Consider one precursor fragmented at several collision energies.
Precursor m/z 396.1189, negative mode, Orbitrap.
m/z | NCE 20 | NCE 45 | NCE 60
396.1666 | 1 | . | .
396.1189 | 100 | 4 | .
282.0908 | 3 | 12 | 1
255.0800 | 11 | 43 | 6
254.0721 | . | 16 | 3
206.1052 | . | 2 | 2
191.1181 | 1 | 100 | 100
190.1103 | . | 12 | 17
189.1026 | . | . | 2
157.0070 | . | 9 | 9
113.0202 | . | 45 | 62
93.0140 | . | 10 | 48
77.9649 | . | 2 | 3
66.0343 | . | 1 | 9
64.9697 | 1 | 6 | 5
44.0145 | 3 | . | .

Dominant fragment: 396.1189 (C18H20F2N3O3S-) at low energy, 191.1181 (C11H15N2O-) at high energy.
{"adduct": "[M-H]-", "formula": "C18H21F2N3O3S", "smiles": "n12cc(S(=O)(=O)NCc3ccc(F)cc3F)cc1C(=O)N(CC(C)C)CC2"}
